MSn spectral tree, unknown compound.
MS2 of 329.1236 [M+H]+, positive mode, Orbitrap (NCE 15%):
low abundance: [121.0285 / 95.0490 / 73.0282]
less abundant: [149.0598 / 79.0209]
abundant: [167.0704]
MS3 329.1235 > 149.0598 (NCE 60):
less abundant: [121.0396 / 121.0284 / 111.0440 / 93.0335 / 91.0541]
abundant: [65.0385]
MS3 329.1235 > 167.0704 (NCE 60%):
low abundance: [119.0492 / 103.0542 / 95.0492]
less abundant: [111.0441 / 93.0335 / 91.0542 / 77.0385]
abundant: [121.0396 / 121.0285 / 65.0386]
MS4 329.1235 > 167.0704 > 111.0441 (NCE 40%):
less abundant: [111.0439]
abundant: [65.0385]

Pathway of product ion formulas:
C15H21O8+ -(C6H12O6)-> C9H9O2+
C15H21O8+ -(C6H10O5)-> C9H11O3+ -(C3H4O)-> C6H7O2+
{"formula": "C15H20O8", "smiles": "O=C(CCOC1OC(CO)C(O)C(O)C1O)c1ccc(O)cc1"}
